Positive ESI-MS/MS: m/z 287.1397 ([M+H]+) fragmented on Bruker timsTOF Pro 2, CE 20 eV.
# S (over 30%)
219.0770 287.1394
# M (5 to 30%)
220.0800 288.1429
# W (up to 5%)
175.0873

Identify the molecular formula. C16H18N2O3. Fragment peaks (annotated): 219.0770 C11H11N2O3+. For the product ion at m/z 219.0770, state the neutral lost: C5H8. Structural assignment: Cc1c[nH]c(=O)n1-c1ccc(C(=O)OC2CCCC2)cc1.
